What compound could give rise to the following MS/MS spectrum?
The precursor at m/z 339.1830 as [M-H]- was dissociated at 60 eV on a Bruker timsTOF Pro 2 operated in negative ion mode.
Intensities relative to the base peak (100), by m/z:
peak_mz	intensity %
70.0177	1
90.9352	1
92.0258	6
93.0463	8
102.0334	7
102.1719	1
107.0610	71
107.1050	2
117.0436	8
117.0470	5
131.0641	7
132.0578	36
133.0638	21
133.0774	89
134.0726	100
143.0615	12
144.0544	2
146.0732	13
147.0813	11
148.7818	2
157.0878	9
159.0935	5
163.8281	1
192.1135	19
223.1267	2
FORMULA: C19H24N4O2
RDBE: 10
SMILES: N(Cc1ccccc1)C(=O)CN1CCc2nc[nH]c2C12CCOCC2
